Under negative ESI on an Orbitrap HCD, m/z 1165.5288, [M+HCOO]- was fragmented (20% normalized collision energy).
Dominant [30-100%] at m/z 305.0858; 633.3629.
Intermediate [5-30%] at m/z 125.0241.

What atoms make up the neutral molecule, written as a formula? C53H84O25
Major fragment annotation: 633.3629 C35H53O10-; 125.0241 C6H5O3-
Which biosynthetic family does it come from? Terpenoids > Triterpenoids > Oleanane triterpenoids
Structure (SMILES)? CC1(C)CCC2(C(=O)OC3OC(COC4OC(CO)C(O)C(O)C4O)C(O)C(OC4OC(CO)C(O)C(O)C4O)C3O)C(O)CC3(C)C(=CCC4C5(C)CCC(OC6OCC(O)C(O)C6O)C(C)(C(=O)O)C5CCC43C)C2C1
Compound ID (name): Saponarioside G
Producer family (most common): Caryophyllaceae
